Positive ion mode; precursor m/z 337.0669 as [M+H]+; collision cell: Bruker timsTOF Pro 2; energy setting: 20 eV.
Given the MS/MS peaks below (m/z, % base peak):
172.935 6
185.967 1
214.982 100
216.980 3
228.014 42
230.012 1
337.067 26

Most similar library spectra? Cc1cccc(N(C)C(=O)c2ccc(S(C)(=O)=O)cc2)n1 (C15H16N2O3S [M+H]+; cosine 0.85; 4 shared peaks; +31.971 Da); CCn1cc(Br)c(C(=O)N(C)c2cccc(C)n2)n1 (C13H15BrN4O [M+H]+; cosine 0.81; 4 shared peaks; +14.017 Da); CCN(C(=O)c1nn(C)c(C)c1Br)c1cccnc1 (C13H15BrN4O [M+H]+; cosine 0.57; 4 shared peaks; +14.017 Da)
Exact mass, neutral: 336.0586
Which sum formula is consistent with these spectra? C14H17BrN4O
Give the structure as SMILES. Cc1cccnc1N(C)C(=O)c1nn(C(C)C)cc1Br
